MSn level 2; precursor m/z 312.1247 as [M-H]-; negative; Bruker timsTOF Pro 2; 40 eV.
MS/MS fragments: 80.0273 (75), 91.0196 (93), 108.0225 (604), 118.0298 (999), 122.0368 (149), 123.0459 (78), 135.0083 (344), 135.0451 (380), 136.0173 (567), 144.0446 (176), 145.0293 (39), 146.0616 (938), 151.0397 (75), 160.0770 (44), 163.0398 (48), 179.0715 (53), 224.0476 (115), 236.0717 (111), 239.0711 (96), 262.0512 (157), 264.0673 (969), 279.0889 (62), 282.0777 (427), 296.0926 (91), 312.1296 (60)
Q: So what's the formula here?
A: C18H19NO4
Q: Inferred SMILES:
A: COc1ccc(C2(NC(=O)c3ccc(OC)cc3O)CC2)cc1
